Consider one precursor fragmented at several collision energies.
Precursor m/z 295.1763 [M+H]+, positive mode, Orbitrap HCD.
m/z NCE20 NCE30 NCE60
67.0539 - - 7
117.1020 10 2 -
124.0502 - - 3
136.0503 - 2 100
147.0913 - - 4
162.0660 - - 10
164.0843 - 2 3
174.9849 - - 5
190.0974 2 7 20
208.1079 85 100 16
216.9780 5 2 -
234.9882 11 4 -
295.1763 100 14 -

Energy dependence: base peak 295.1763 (C14H23N4O3+) at low CE -> 136.0503 (C6H6N3O+) at high CE.
Elemental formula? C14H22N4O3. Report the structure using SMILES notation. Cn1nc(C2CCCOC2)cc1NC(=O)N1CCCCO1.
